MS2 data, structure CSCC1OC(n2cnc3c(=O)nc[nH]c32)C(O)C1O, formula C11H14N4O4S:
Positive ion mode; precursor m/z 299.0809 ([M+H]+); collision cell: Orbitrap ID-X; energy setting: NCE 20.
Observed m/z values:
+++ (over 30%): 163.042 [C6H11O3S+],145.032 [C6H9O2S+],61.010 [C2H5S+] | ++ (5 to 30%): 97.028 [C5H5O2+],75.026 [C3H7S+],137.046 [C5H5N4O+],103.021 [C4H7OS+]
